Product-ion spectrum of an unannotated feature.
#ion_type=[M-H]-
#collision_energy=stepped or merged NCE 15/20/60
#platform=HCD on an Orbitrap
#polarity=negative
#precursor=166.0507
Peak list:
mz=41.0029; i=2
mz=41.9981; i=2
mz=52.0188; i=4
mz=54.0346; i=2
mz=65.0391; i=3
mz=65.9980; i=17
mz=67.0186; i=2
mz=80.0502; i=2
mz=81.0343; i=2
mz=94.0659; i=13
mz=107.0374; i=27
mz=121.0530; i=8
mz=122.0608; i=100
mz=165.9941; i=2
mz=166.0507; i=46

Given [M-H]-, one obtains M = 166.0507 + 1.0073 = 167.0580 Da.
Even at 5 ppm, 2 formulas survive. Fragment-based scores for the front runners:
C6H11F2NS -0.3 ppm, 13%
C8H9NO3 -1.6 ppm, 100%
Evidence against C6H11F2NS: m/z 122.0608 is matched only by C7H8NO- from C8H9NO3.
The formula C8H9NO3 best accounts for the observed fragments, at -1.6 ppm and RDBE 5.
Fragments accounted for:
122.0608 C7H8NO-, loss of carbon dioxide (CO2)
121.0530 C7H7NO-, loss of CHO2
107.0374 C6H5NO-, loss of C2H3O2
94.0659 C6H8N-, loss of C2O3
65.9980 C3NO-, loss of C5H8O2
52.0188 C3H2N-, loss of C5H6O3
Fragment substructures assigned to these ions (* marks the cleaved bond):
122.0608 *c1c(C)noc1C1CC1
121.0530 *c1c(C)noc1C1CC1
107.0374 *c1noc(C2CC2)c1*
Best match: Cc1noc(C2CC2)c1C(=O)O [C8H9NO3]
